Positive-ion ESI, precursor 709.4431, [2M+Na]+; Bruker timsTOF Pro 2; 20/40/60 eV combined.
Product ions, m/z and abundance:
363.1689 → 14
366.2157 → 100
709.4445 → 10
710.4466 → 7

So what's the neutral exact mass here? 343.2260
Formula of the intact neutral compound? C20H29N3O2
What's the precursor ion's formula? C40H58N6NaO4+
Main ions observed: 366.2157 C20H29N3NaO2+
